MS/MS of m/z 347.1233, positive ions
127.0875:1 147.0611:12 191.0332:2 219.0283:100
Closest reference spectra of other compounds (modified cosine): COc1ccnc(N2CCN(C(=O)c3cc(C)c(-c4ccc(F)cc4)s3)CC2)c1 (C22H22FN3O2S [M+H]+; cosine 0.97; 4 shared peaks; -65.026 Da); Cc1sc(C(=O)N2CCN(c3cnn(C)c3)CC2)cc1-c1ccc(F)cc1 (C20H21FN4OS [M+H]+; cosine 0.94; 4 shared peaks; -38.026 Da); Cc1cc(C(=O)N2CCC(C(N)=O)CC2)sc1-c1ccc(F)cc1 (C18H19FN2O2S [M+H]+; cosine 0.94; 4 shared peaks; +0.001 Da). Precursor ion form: [M+H]+. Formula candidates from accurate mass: C14H22ClF3O4 (+0.4 ppm), C9H20ClFN6O5 (-2.2 ppm), C18H19FN2O2S (+2.6 ppm), C16H23ClO6 (-6.6 ppm), C13H17F3N6S (-7.9 ppm); 88 CHNOPSFCl formulas within 10 ppm. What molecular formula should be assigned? C18H19FN2O2S. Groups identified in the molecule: amide, benzene ring, piperidine, thiophene, aryl fluoride. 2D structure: Cc1cc(C(=O)N2CCCC(C(N)=O)C2)sc1-c1ccc(F)cc1. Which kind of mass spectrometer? Bruker timsTOF Pro 2. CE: 40 eV. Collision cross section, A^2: 184.1.
